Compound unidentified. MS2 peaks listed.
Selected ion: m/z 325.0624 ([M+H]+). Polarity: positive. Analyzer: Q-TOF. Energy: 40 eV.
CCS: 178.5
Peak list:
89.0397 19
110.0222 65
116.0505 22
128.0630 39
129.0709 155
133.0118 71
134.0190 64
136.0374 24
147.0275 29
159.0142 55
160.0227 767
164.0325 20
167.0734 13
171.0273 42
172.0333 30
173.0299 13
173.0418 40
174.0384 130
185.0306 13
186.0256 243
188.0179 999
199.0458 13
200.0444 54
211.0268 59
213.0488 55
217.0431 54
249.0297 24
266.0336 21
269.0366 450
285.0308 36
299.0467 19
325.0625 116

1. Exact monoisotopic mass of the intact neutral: 324.0544
2. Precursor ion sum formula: C15H12F3N2OS+
3. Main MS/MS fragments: 269.0366 C12H8F3N2S+; 188.0179 C10H6NOS+; 110.0222 C3H3F3N+
4. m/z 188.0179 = C10H6NOS+
5. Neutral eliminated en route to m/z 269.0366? C3H4O
6. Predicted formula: C15H11F3N2OS
7. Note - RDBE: 10
8. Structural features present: amide; benzene ring; thiazole; trifluoromethyl; alkyne
9. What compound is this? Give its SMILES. C#CCN(CC(F)(F)F)C(=O)c1ccc(-c2cscn2)cc1
